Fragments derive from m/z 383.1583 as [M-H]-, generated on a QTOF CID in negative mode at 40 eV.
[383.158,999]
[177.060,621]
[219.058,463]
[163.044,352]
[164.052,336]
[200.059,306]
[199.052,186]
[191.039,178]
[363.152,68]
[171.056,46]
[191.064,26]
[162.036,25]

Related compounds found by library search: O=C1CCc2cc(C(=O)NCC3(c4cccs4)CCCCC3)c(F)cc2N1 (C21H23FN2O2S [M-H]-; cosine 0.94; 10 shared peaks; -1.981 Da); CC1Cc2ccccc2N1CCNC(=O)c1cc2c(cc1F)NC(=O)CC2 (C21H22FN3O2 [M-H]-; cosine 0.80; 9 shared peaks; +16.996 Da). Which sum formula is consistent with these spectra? C22H22F2N2O2. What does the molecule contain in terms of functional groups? amide; lactam; benzene ring; aryl fluoride. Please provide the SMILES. C1Cc2cc(C(=O)NCC3(c4ccc(F)cc4)CCCC3)c(F)cc2NC1=O.
